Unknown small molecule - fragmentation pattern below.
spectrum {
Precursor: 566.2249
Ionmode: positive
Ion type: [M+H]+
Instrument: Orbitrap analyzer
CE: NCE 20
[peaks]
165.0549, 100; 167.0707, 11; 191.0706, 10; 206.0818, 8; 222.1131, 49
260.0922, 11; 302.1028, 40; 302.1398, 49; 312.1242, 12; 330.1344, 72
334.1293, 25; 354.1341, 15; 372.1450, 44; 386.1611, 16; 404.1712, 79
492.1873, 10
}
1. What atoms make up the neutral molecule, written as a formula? C27H35NO12
2. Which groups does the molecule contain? ester; amide; phenol; alcohol; methoxy; glycoside; benzene ring
3. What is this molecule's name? Ipecoside
4. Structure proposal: C1(O)C(CO)OC(OC2OC=C(C(=O)OC)C(CC3c4cc(O)c(O)cc4CCN3C(C)=O)C2C=C)C(O)C1O
5. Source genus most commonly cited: Carapichea
